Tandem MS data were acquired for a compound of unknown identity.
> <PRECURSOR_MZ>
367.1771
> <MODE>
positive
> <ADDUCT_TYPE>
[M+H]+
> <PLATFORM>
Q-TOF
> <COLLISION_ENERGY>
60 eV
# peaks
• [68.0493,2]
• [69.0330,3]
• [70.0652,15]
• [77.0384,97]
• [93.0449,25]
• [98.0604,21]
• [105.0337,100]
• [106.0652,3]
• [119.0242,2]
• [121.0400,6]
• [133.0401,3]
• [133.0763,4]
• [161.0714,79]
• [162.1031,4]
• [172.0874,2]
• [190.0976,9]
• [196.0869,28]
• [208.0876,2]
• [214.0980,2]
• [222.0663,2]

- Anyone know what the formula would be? C20H22N4O3
- Predicted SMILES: CCC(=O)N1CCC(C(=O)Nc2ccc(NC(=O)c3ccccc3)nc2)C1
